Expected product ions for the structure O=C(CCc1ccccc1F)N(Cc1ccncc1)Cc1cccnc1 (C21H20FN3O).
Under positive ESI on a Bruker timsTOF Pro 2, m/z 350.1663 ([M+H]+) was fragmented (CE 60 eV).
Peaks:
79.042 5 C5H5N+
80.050 30 C5H6N+
93.058 10
94.066 9
103.055 8
107.061 100
109.046 6 C7H6F+
123.062 5 C8H8F+
CCS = 178.9
